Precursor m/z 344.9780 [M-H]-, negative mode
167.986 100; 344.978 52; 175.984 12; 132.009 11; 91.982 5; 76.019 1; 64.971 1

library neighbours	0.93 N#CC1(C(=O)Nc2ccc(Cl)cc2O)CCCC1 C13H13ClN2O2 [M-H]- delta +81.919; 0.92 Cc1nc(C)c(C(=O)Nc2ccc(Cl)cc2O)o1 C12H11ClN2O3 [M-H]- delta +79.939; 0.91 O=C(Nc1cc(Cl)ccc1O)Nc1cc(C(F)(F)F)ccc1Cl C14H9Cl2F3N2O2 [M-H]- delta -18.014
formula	C12H11ClN2O4S2
smiles	CNS(=O)(=O)c1csc(C(=O)Nc2ccc(Cl)cc2O)c1
instrument	Bruker timsTOF Pro 2
collision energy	20/40/60 eV combined
ccs	175.3
